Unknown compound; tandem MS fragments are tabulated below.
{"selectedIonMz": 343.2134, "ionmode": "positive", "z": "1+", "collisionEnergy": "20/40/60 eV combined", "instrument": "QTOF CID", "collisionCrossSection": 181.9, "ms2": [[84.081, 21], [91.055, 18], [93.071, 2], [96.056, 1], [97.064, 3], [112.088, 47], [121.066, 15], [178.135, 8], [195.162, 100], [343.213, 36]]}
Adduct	[M+H]+
Neutral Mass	342.2056
Formula	C19H26N4O2
Rdbe	9
Smiles	COc1ccccc1CC(=O)N1CCCCC1c1n[nH]c(C(C)C)n1
